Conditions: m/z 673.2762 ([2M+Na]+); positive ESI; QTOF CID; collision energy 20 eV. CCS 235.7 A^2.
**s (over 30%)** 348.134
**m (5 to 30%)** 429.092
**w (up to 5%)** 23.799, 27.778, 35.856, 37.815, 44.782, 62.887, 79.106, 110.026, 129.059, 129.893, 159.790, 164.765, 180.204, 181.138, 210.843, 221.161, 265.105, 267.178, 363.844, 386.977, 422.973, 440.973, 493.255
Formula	C18H19N3O3
Name	3-[(1-benzofuran-2-yl)methyl]-1-[(2-methoxypyridin-3-yl)methyl]-3-methylurea
Smiles	COc1ncccc1CNC(=O)N(C)Cc1cc2ccccc2o1
